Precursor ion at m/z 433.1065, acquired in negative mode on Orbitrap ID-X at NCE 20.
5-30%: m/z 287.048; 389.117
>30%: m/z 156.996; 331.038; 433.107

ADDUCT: [M-H]-
FORMULA: C20H22N2O7S
FRAGMENTS: 389.117 C19H21N2O5S-, 331.038 C15H11N2O5S-, 287.048 C14H11N2O3S-, 156.996 C6H5O3S-
SMILES: O=C(O)CNC(=O)c1ccccc1NS(=O)(=O)c1ccc(OC(=O)C(C)(C)C)cc1
NAME: Sivelestat
